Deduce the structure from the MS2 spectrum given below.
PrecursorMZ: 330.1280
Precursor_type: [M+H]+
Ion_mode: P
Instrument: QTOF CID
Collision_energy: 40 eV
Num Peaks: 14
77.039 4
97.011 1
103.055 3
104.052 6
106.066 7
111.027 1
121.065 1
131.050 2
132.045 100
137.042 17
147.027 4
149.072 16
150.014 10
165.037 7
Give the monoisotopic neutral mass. 329.1198
Ion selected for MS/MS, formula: C17H20N3O2S+
What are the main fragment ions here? 149.072 C8H9N2O+; 137.042 C8H9S+; 132.045 C8H6NO+
Fragment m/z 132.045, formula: C8H6NO+
Name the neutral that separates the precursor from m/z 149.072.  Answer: C9H11NOS
Which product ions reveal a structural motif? 77.039 = phenyl
Suggest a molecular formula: C17H19N3O2S
IHD? 10
Which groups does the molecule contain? amide; urea; benzene ring; thiophene
Structure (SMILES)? Cc1ccc(C2CC2C(=O)NCc2cccc(NC(N)=O)c2)s1
